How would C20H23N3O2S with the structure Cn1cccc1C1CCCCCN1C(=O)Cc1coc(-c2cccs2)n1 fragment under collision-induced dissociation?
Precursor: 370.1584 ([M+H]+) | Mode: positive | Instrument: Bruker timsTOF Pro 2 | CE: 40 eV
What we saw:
strong (>30%): 94.066 108.081 109.011 162.128 192.012
medium (5-30%): 79.055 81.070 82.066 84.081 98.097 110.990 120.081 134.097 136.022 164.017 166.033
CCS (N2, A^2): 182.1
